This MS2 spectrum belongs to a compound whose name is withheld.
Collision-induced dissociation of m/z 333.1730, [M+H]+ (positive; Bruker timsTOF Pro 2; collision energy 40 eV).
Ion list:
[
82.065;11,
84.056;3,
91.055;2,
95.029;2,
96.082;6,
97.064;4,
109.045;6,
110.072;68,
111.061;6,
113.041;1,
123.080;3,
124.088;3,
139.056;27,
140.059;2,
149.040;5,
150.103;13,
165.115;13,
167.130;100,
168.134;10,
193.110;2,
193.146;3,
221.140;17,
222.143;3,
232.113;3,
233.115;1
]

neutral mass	332.1649
precursor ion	C17H22FN4O2+
fragments	221.140 C11H17N4O+, 149.040 C9H6FO+, 139.056 C8H8FO+, 111.061 C7H8F+, 109.045 C7H6F+, 97.064 C6H9O+, 96.082 C6H10N+, 82.065 C5H8N+
diagnostic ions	109.045 = fluorobenzyl
formula	C17H21FN4O2
rdbe	9
groups	amide, benzene ring, piperidine, aryl fluoride
smiles	CC(Oc1cccc(F)c1)C(=O)N1CCC(c2nncn2C)CC1
name	2-(3-fluorophenoxy)-1-[4-(4-methyl-4H-1,2,4-triazol-3-yl)piperidin-1-yl]propan-1-one
